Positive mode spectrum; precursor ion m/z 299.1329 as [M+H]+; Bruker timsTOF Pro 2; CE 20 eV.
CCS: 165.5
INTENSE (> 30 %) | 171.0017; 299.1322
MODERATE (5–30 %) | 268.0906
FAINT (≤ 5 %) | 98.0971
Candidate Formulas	C10H17F3N4O3 (+1.2 ppm), C13H19FN4OS (-2.5 ppm), C15H20ClFN2O (+2.7 ppm); 31 CHNOPSFCl formulas within 10 ppm
Formula	C15H20ClFN2O
Precursor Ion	C15H21ClFN2O+
Groups	amide; secondary amine; benzene ring; piperidine; aryl fluoride; aryl chloride
Smiles	CNCC1CCN(C(=O)c2cc(C)c(F)cc2Cl)CC1
